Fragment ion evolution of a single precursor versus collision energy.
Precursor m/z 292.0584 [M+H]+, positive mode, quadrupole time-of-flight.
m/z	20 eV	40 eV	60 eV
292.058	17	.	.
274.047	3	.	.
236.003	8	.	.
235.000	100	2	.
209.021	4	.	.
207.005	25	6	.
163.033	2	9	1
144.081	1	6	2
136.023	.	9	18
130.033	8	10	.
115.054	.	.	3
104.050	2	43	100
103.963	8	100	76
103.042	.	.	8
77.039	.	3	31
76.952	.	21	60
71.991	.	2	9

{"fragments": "235.000 C10H7N2OS2+, 207.005 C9H7N2S2+, 130.033 C5H8NOS+, 77.039 C6H5+", "formula": "C13H13N3OS2", "smiles": "C(=C)CNC(=O)CSc1nc(-c2ccccc2)ns1"}
